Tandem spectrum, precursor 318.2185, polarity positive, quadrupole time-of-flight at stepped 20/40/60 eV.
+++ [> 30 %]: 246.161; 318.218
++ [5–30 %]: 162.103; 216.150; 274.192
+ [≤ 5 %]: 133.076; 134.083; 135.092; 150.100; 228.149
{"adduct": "[M+H]+", "formula": "C18H27N3O2", "smiles": "CCOC1CC(O)C12CCN(c1cc(C)nc(C3CC3)n1)CC2"}
